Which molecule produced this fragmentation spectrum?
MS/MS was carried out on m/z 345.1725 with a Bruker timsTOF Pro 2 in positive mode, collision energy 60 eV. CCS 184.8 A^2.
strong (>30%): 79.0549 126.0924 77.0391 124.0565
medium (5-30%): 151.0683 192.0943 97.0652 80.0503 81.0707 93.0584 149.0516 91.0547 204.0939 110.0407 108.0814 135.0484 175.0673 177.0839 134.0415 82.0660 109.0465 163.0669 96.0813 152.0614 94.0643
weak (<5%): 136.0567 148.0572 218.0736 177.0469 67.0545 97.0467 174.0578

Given [M+H]+, one obtains M = 345.1725 - 1.0073 = 344.1652 Da.
Within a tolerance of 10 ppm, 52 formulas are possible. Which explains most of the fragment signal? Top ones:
C11H21FN10S -0.9 ppm, 99%
C18H21FN4O2 +1.1 ppm, 100%
C15H22F2N4O3 -2.2 ppm, 96%
C11H18F2N10O +5.6 ppm, 99%
C13H24N6O3S +6.3 ppm, 96%
The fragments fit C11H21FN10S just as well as C18H21FN4O2, but the true formula is C18H21FN4O2 (+1.1 ppm, RDBE 10).
Fragment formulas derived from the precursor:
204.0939 C11H11FN3+, loss of C7H11NO2
192.0943 C10H11FN3+, loss of C8H11NO2
177.0839 C10H10FN2+, loss of C8H12N2O2
175.0673 C10H8FN2+, loss of C8H14N2O2
126.0924 C7H12NO+, loss of C11H10FN3O
97.0652 C6H9O+, loss of C12H13FN4O
91.0547 C7H7+, loss of C11H15FN4O2
81.0707 C6H9+, loss of C12H13FN4O2
77.0391 C6H5+, loss of C12H17FN4O2; phenyl
Fragment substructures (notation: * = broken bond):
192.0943 *Nc1cc(C)nn1-c1ccc(F)cc1
177.0839 *c1cc(C)nn1-c1ccc(F)cc1
175.0673 *c1cc(C)nn1-c1ccc(F)cc1
126.0924 *CN1CC2C(CO)C2C1
The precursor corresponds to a C18H21FN4O2 species with structure Cc1cc(NC(=O)CN2CC3C(CO)C3C2)n(-c2ccc(F)cc2)n1.
